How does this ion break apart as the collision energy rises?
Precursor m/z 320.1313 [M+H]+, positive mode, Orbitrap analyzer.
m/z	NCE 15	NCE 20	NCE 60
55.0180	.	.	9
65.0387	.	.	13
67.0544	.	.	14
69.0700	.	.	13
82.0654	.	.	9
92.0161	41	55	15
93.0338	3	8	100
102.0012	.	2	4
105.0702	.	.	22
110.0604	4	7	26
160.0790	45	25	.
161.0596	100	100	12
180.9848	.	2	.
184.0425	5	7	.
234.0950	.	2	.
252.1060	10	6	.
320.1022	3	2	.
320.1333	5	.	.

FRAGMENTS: 252.1060 C13H18NO2S+, 161.0596 C10H9O2+, 110.0604 C6H8NO+, 69.0700 C5H9+, 67.0544 C5H7+, 65.0387 C5H5+
FORMULA: C17H21NO3S
SMILES: OC(C)c1ccc(C2(CNC(=O)c3ccco3)CCCC2)s1
